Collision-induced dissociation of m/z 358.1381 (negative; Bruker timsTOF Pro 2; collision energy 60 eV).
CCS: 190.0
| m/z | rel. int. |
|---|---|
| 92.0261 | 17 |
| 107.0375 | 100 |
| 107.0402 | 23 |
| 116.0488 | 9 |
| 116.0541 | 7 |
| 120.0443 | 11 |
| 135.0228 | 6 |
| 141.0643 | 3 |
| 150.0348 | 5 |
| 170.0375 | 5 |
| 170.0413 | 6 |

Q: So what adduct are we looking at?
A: [M-H]-
Q: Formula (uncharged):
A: C16H20F3N3O3
Q: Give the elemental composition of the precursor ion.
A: C16H19F3N3O3-
Q: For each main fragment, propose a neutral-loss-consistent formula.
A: 120.0443 C7H6NO-, 116.0488 C8H6N-, 107.0375 C6H5NO-
Q: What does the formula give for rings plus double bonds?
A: 7
Q: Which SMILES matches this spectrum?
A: O(CC(F)(F)F)c1cccc(NCC(=O)NCC(=O)N2CCCC2)c1
Q: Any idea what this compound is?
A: N-[2-oxo-2-(pyrrolidin-1-yl)ethyl]-2-{[3-(2,2,2-trifluoroethoxy)phenyl]amino}acetamide
